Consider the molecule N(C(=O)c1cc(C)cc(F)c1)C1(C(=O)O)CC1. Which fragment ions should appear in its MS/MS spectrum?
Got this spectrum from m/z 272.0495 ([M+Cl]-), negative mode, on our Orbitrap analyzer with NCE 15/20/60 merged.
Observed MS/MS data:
mz=89.040 ab=8 id=C7H5-
mz=109.046 ab=17 id=C7H6F-
mz=192.082 ab=5 id=C11H11FNO-
mz=236.072 ab=100 id=C12H11FNO3-
